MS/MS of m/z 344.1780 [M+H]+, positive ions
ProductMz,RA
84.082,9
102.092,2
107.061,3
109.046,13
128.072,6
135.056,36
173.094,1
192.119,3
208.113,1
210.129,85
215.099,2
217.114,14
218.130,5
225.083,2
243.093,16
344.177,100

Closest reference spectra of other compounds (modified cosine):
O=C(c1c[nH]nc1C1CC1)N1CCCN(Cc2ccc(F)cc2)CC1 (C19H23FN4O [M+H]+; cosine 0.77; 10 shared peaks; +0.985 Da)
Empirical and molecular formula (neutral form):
C19H22FN3O2
Which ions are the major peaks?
210.129 C12H17FNO+, 192.119 C12H15FN+, 128.072 C6H10NO2+, 109.046 C7H6F+, 84.082 C5H10N+
In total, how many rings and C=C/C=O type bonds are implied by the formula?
10
What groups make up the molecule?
amide; benzene ring; piperidine; pyrazole; aryl fluoride
Assigned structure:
c1ccc(F)c(COC2CCCN(C(=O)c3c[nH]nc3C3CC3)C2)c1
Instrument:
Bruker timsTOF Pro 2
CE:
20 eV
Collision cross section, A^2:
178.2
